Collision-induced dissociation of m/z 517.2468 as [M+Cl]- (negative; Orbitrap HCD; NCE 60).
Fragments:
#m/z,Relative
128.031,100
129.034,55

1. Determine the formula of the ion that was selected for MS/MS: C28H38ClN2O5-
2. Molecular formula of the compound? C28H38N2O5
3. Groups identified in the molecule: amide; benzene ring; piperidine
4. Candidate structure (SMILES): CCOc1cc(CNC(=O)C2CCCN(C(=O)c3cc(C)cc(C)c3)C2)cc(OCC)c1OCC
5. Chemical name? 1-(3,5-dimethylbenzoyl)-N-[(3,4,5-triethoxyphenyl)methyl]piperidine-3-carboxamide
